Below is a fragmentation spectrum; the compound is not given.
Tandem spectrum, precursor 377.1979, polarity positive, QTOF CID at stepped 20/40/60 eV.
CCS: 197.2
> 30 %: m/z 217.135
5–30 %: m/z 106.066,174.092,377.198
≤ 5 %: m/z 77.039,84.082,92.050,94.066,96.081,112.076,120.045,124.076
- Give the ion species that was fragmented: [M+H]+
- What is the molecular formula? C22H24N4O2
- Does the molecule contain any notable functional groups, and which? amide; tertiary amine; benzene ring; piperidine
- Assigned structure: Cc1ccccc1-c1noc(CN2CCCC(C(=O)Nc3ccccc3)C2)n1
